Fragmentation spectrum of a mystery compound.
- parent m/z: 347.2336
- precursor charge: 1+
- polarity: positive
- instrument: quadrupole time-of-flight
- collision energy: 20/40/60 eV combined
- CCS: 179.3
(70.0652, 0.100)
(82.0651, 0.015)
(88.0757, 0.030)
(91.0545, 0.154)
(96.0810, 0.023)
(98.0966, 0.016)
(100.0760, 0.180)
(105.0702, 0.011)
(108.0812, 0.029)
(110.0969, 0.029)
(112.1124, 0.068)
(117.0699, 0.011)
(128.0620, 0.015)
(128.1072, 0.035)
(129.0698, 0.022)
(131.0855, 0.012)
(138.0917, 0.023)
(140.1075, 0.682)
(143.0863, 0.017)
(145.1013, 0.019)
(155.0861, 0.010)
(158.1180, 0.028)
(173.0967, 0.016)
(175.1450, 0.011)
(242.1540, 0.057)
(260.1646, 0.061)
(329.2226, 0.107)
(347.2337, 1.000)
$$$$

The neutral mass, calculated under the [M+H]+ assumption, is 347.2336 - 1.0073 = 346.2263 Da.
Against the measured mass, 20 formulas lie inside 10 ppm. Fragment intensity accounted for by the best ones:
C20H30N2O3 +2.0 ppm, 100%
C14H31N6O2P +4.9 ppm, 94%
C13H27FN8O2 +6.4 ppm, 94%
Top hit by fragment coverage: C20H30N2O3 [+2.0 ppm, RDBE 7]
Fragment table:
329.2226 C20H29N2O2+, loss of water (H2O)
260.1646 C16H22NO2+, loss of morpholine (C4H9NO)
140.1075 C8H14NO+, loss of C12H17NO2
112.1124 C7H14N+, loss of C13H17NO3
100.0760 C5H10NO+, loss of C15H21NO2; methylene-morpholinium
91.0545 C7H7+, loss of C13H24N2O3; benzyl/tropylium
70.0652 C4H8N+, loss of C16H23NO3
Portions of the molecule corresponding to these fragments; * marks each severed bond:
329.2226 *C(C)(CNC(=O)CC1CC(c2ccccc2)C1)CN1CCOCC1
260.1646 *CC(C)(O)CNC(=O)CC1CC(c2ccccc2)C1
140.1075 *CC(*)(C)CN1CCOCC1
100.0760 *CN1CCOCC1
Identified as CC(O)(CNC(=O)CC1CC(c2ccccc2)C1)CN1CCOCC1 (molecular formula C20H30N2O3).
No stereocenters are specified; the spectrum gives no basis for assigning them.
